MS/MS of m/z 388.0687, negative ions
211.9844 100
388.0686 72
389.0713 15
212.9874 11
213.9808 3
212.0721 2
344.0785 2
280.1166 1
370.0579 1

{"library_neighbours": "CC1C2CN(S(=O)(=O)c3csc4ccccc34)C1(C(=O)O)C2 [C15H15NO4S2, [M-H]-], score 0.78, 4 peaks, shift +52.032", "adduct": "[M-H]-", "formula": "C19H19NO4S2", "fragments": "211.9844 C8H6NO2S2-", "rdbe": "11", "smiles": "O=C(O)CCC(Cc1ccccc1)NS(=O)(=O)c1csc2ccccc12", "instrument": "Bruker timsTOF Pro 2", "collision_energy": "20 eV", "ccs": "186.9"}
